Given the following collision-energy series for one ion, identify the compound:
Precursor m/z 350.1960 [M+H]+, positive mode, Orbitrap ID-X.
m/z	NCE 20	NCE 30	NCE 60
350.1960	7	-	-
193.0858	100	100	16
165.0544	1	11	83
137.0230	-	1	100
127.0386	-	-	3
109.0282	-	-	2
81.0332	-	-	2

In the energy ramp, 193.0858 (C11H13O3+) starts as the base peak and 137.0230 (C7H5O3+) ends as it.
{"fragments": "193.0858 C11H13O3+, 165.0544 C9H9O3+, 137.0230 C7H5O3+", "formula": "C19H27NO5", "smiles": "C(C)OC(=O)C1CCCN(C(=O)c2ccc(OCC)c(OCC)c2)C1", "name": "ethyl 1-(3,4-diethoxybenzoyl)-3-piperidinecarboxylate"}
